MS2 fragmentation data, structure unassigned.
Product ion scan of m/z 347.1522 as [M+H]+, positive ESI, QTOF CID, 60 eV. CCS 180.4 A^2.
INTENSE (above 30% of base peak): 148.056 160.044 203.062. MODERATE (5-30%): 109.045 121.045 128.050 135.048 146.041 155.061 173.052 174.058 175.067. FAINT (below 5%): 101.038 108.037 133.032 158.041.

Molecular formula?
C17H19FN4O3
Tentative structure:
COC1CC(C(N)=O)N(C(=O)c2ccn(-c3ccc(F)cc3C)n2)C1
